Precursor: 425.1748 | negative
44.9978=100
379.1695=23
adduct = [M+HCOO]-
formula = C19H28N2O4S
smiles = CS(=O)(=O)c1ccc(CNC(=O)N2CCC(C3CCOCC3)CC2)cc1
instrument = Orbitrap ID-X
collision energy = NCE 20
